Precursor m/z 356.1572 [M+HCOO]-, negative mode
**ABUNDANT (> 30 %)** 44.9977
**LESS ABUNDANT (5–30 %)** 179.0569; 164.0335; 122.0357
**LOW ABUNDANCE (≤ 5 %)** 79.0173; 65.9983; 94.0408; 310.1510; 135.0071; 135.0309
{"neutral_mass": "311.1594", "formula": "C13H21N5O4", "name": "Xanthinol", "smiles": "C(C(O)Cn1cnc2c1c(=O)n(C)c(=O)n2C)N(C)CCO", "instrument": "Orbitrap ID-X, MSn scans merged into one pseudo-MS2", "collision_energy": "NCE 15/20/40/60 merged"}
